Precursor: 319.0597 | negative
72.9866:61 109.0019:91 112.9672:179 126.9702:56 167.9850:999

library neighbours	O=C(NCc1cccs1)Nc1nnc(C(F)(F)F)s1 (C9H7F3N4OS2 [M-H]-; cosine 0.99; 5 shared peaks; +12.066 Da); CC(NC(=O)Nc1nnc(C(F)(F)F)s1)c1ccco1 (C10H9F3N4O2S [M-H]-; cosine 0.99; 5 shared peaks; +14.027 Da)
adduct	[M-H]-
formula	C10H11F3N6OS
smiles	CCCn1cc(NC(=O)Nc2nnc(C(F)(F)F)s2)cn1
instrument	Bruker timsTOF Pro 2
collision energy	40 eV
ccs	170.3
